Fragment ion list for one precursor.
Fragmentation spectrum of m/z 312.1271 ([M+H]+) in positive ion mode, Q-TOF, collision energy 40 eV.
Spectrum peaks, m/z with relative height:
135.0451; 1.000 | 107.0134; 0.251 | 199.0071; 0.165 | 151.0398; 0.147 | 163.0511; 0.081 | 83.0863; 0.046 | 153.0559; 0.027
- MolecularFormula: C15H21NO4S
- functional_groups: sulfonamide; benzene ring
- Structural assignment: CN(C1CC(C)(C)C1)S(=O)(=O)c1ccc2c(c1)OCCO2
